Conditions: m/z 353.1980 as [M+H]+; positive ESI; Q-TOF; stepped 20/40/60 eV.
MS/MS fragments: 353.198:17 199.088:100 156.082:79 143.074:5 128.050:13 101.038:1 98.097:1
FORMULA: C20H24N4O2
NAME: 3-oxo-N-[2-(quinolin-2-yl)ethyl]-decahydroquinoxaline-1-carboxamide
SMILES: c1cccc2nc(CCNC(=O)N3CC(=O)NC4CCCCC43)ccc12
